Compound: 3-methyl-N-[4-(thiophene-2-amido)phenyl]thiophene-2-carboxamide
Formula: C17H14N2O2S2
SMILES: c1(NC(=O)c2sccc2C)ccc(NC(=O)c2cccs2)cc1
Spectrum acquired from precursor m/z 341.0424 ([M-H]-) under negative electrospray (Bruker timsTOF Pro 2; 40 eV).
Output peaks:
70.9965: 10
82.9971: 86 "C4H3S-"
96.0043: 3 "C5H4S-"
97.0126: 100 "C5H5S-"
159.0191: 24 "C8H3N2O2-"
243.0234: 16 "C12H7N2O2S-"
257.0381: 8 "C13H9N2O2S-"
257.0451: 2
CCS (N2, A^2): 184.9
